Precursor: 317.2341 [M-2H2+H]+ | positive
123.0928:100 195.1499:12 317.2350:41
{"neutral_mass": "320.2576", "candidate_formulas": "C18H32N4O (+1.6 ppm), C15H33FN4O2 (-2.0 ppm), C17H37ClN2O (-4.1 ppm), C17H36O5 (+5.8 ppm), C15H36N4OS (-8.9 ppm); 7 CHNOPSFCl formulas within 10 ppm", "formula": "C18H32N4O", "name": "{[4-(piperidin-1-yl)oxan-4-yl]methyl}[(1,3,5-trimethyl-1H-pyrazol-4-yl)methyl]amine", "smiles": "C1COCCC1(CNCc1c(C)nn(C)c1C)N1CCCCC1", "instrument": "Bruker timsTOF Pro 2", "collision_energy": "stepped 20/40/60 eV", "ccs": "176.3"}
